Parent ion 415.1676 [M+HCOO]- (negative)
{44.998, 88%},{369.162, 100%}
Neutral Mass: 370.1693
Candidate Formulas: C21H23FN2O3 (+0.3 ppm), C16H26F4N2OS (-2.2 ppm), C18H24F2N2O4 (-2.7 ppm); 36 CHNOPSFCl formulas within 5 ppm
Formula: C21H23FN2O3
Fragments: 369.162 C21H22FN2O3-, 44.998 CHO2-
Smiles: CC(c1ccccc1F)N1CCC(C(=O)Nc2ccc3c(c2)OCO3)CC1
Instrument: Orbitrap ID-X
Collision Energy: NCE 15
